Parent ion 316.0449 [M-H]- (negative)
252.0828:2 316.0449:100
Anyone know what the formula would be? C16H12FNO3S
Precursor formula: C16H11FNO3S-
What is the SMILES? c1ccc2cccc(S(=O)(=O)Nc3cccc(O)c3F)c2c1
Instrument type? Orbitrap ID-X
Which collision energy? NCE 20
